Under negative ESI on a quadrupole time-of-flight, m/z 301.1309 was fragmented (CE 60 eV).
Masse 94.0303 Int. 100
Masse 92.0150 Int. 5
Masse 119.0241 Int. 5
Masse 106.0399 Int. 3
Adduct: [M-H]-
From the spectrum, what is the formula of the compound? C15H18N4O3
Structure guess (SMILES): Cn1cc(C2OCCC2CNC(=O)c2cccnc2O)cn1
Assigned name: rac-2-hydroxy-N-{[(2R,3S)-2-(1-methyl-1H-pyrazol-4-yl)oxolan-3-yl]methyl}pyridine-3-carboxamide
